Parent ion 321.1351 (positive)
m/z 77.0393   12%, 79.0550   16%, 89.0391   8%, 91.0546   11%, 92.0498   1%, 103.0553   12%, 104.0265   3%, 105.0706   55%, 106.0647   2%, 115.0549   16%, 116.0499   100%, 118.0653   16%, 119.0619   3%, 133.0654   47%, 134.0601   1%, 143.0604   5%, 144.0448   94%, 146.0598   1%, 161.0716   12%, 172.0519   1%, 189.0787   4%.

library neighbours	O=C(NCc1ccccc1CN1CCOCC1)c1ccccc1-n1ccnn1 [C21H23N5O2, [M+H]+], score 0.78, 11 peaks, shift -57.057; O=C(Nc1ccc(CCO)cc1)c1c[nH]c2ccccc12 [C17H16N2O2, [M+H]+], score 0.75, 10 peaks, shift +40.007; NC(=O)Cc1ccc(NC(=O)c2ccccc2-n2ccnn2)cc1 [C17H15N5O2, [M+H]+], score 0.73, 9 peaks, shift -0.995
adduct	[M+H]+
formula	C18H16N4O2
precursor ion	C18H17N4O2+
fragments	144.0448 C9H6NO+; 133.0654 C9H9O+; 118.0653 C8H8N+; 116.0499 C8H6N+; 105.0706 C8H9+
diagnostic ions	91.0546 = benzyl/tropylium, 77.0393 = phenyl
smiles	O=C(NC1c2ccccc2CC1O)c1ccccc1-n1ccnn1
instrument	Bruker timsTOF Pro 2
collision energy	40 eV
ccs	245.4
